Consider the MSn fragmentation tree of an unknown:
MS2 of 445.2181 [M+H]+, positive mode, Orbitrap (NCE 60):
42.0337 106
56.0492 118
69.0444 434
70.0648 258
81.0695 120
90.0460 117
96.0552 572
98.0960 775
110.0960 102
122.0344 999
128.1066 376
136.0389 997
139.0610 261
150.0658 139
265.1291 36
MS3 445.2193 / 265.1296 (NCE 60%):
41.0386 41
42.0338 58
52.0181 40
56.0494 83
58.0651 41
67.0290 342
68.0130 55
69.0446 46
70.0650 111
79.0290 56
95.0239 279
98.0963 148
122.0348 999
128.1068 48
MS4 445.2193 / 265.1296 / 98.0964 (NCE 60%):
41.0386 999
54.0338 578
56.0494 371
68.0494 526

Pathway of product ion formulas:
C21H29N6O5+, minus C9H12N2O2 gives C12H17N4O3+, minus C6H5N3O3 gives C6H12N+
{"formula": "C21H28N6O5", "smiles": "CCC(NC(=O)Nc1cnn(CC(=O)N2CC(C)OC(C)C2)c1)c1cccc([N+](=O)[O-])c1"}
